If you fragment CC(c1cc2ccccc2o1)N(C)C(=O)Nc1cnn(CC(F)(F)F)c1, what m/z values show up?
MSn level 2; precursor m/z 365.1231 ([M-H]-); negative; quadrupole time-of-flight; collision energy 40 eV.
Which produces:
S (30-100%): [174.0926 [C11H12NO-] 133.0649 [C9H9O-]]
M (5-30%): [93.0346 172.0773 [C11H10NO-] 156.0812 [C11H10N-] 144.0450 122.0680 118.0310]
W (0-5%): [106.0417 107.0442 147.0836 119.0475]
Collision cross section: 212.4
